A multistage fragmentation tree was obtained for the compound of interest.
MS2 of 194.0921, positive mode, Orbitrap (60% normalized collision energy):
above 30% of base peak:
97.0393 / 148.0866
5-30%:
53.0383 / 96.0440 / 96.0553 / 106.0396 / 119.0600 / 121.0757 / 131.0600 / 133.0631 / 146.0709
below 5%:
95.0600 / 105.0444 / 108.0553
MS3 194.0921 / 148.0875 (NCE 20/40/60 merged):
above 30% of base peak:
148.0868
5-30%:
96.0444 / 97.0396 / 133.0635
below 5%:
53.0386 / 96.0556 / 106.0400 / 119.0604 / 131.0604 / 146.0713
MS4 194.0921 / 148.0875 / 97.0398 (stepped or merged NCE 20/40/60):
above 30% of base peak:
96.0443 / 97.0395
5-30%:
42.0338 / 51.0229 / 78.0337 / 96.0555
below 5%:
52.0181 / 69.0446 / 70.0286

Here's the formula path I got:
C9H12N3O2+, minus CH2O2 gives C8H10N3+
Question: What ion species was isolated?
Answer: [M+H]+
Question: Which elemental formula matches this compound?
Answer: C9H11N3O2
Question: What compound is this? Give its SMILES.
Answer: O=C(O)C1CCCN1c1ncccn1
